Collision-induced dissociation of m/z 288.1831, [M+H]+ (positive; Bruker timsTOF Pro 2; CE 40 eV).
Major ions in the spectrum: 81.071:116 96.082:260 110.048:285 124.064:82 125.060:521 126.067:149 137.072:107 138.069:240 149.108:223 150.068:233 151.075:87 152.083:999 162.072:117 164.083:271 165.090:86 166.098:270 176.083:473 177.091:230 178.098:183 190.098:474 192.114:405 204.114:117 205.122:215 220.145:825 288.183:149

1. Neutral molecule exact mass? 287.1746
2. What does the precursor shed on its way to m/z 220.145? C3H4N2
3. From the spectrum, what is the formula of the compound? C15H21N5O
4. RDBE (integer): 8
5. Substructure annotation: methoxy; aniline nitrogen; piperidine; pyrazole; pyrimidine
6. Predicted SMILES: COc1c(C)ncnc1N1CCC(Cn2cccn2)CC1
7. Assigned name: 5-methoxy-4-methyl-6-{4-[(1H-pyrazol-1-yl)methyl]piperidin-1-yl}pyrimidine
